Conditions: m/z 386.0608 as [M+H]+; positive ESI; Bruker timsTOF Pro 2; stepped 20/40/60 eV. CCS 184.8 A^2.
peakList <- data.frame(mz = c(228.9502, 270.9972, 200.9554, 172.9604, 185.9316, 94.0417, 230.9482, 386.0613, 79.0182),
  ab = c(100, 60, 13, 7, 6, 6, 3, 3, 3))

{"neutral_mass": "385.0525", "precursor_ion": "C16H21BrNO5+", "formula": "C16H20BrNO5", "smiles": "COc1cc(C(=O)N2CCCC2C(=O)O)cc(Br)c1OCCC"}
